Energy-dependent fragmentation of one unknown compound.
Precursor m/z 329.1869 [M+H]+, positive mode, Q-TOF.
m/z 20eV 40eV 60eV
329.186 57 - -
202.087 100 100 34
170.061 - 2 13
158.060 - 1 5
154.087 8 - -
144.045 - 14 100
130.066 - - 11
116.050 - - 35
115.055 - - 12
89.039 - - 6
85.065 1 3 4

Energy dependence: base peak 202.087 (C12H12NO2+) at low CE -> 144.045 (C9H6NO+) at high CE.
1. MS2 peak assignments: 202.087 C12H12NO2+; 170.061 C11H8NO+; 144.045 C9H6NO+; 130.066 C9H8N+; 116.050 C8H6N+; 115.055 C9H7+
2. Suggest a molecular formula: C19H24N2O3
3. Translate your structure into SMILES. c1(C(=O)N2CCOC3CCCC32)cn(CCOC)c2ccccc12
